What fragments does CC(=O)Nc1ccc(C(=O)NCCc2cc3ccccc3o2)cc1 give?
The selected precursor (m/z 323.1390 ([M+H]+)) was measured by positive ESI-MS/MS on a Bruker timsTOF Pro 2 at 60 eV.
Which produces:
strong (>30%): 120.045 117.070 115.055 92.050 91.054
medium (5-30%): 145.066 127.055 121.029 94.065
weak (<5%): 93.034 77.039 65.039
CCS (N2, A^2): 181.5
